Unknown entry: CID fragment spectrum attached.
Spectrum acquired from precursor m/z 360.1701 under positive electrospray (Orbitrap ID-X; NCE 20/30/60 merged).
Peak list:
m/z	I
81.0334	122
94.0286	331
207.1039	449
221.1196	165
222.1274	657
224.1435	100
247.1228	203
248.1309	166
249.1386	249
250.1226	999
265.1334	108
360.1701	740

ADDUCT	[M+H]+
NEUTRAL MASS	359.1634
PRECURSOR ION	C22H22N3O2+
FORMULA	C22H21N3O2
RDBE	14
GROUPS	amide, aniline nitrogen, benzene ring, furan
SMILES	Cc1cc2c(cc1C)CN(c1cccc(C(=O)NN=Cc3ccco3)c1)C2
